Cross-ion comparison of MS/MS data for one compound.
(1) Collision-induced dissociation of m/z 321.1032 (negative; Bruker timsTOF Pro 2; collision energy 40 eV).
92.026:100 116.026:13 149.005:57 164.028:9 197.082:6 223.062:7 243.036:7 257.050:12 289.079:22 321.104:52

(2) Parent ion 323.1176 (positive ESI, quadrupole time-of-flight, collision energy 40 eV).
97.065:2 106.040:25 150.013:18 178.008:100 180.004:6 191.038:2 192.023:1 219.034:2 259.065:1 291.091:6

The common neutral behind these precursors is 322.1105 from 321.1032 as [M-H]-, 322.1103 from 323.1176 as [M+H]+.
formula: C14H18N4O3S
fragments: from the [M-H]- precursor, 289.079 C13H13N4O2S-; 257.050 C12H9N4OS-; 243.036 C11H7N4OS-
smiles: COCC1CC(OC)CN1C(=O)c1csc(-c2ncc[nH]2)n1
name: 2-(1H-imidazol-2-yl)-4-[(2S,4R)-4-methoxy-2-(methoxymethyl)pyrrolidine-1-carbonyl]-1,3-thiazole
